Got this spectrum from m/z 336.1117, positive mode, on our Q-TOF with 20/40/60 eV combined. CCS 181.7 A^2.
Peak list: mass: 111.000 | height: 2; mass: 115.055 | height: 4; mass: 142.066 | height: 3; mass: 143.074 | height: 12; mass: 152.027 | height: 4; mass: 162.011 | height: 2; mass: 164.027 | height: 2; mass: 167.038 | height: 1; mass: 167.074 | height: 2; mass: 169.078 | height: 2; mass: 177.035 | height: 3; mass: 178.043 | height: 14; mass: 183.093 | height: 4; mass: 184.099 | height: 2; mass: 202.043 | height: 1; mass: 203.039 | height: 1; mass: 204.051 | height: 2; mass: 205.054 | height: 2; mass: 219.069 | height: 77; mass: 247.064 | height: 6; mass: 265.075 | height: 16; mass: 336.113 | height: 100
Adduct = [M+H]+
Candidate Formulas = C16H18ClN3O3 (+2.3 ppm), C11H16ClF2N7O (-8.6 ppm), C12H14FN9S (-9.7 ppm); 74 CHNOPSFCl formulas within 10 ppm
Formula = C16H18ClN3O3
Fragments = 247.064 C13H12ClN2O+; 219.069 C12H12ClN2+
Groups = carboxylic acid, amide, benzene ring, pyrazole, aryl chloride
Smiles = Cc1nn(-c2ccc(Cl)cc2)c(C)c1CC(=O)N(C)CC(=O)O
